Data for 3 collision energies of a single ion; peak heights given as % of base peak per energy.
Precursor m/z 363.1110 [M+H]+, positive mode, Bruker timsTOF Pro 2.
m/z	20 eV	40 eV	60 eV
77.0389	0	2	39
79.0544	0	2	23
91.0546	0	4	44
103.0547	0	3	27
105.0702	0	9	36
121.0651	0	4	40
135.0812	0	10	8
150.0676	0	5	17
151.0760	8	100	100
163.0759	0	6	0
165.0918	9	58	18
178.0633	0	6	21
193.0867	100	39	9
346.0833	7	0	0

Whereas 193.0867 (C11H13O3+) is the most intense fragment under gentle conditions, 151.0760 (C9H11O2+) prevails under harsh ones.
1. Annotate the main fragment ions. 193.0867 C11H13O3+, 165.0918 C10H13O2+, 151.0760 C9H11O2+, 121.0651 C8H9O+, 105.0702 C8H9+, 103.0547 C8H7+, 91.0546 C7H7+, 79.0544 C6H7+
2. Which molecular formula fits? C18H19ClN2O4
3. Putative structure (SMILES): COc1cc(CCC(=O)Nc2ccc(Cl)c(C(N)=O)c2)cc(OC)c1
